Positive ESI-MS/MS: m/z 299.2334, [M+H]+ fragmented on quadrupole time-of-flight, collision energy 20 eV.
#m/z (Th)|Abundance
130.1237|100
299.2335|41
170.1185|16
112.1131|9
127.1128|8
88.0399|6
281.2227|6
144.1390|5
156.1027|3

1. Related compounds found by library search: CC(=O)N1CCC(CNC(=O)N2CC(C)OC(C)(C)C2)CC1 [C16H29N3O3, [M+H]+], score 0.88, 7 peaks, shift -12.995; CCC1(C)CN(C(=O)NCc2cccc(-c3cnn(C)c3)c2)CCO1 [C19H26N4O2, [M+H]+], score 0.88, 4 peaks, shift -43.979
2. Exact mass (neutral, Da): 298.2256
3. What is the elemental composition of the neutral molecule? C16H30N2O3
4. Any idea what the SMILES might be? CC(CCC1CCCO1)NC(=O)N(C)CC1CCCC1O
